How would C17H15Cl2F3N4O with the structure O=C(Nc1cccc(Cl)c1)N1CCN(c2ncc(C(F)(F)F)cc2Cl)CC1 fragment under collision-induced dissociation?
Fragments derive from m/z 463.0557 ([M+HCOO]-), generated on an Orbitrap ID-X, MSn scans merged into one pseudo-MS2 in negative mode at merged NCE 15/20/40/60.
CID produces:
│ mz │ Relative │ label │
│ 146.9380 │ 0.135 │  │
│ 190.9281 │ 0.161 │  │
│ 194.9935 │ 0.494 │  │
│ 264.0519 │ 1.000 │  │
│ 417.0523 │ 0.582 │ C17H14Cl2F3N4O- │
